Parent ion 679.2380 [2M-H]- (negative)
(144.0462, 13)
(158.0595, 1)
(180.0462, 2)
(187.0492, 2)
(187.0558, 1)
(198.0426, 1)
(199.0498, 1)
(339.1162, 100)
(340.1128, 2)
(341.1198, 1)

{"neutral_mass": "340.1223", "formula": "C19H17FN2O3", "smiles": "COc1cc(CCNC(=O)c2c[nH]c(=O)c3ccccc23)ccc1F", "name": "N-[2-(4-fluoro-3-methoxyphenyl)ethyl]-1-oxo-1,2-dihydroisoquinoline-4-carboxamide", "instrument": "Bruker timsTOF Pro 2", "collision_energy": "stepped 20/40/60 eV", "ccs": "251.8"}
